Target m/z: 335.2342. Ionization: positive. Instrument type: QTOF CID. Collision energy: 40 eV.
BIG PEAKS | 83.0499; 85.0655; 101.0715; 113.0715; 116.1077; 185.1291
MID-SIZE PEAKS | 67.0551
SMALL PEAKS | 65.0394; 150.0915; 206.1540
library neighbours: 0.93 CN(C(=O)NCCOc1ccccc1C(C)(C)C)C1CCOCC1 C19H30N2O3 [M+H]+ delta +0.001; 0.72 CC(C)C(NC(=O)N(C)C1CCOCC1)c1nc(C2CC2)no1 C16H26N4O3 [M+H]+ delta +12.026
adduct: [M+H]+
neutral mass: 334.2256
formula: C19H30N2O3
groups: urea, benzene ring
smiles: CN(C(=O)NCCOc1cccc(C(C)(C)C)c1)C1CCOCC1
name: 1-[2-(3-tert-butylphenoxy)ethyl]-3-methyl-3-(oxan-4-yl)urea
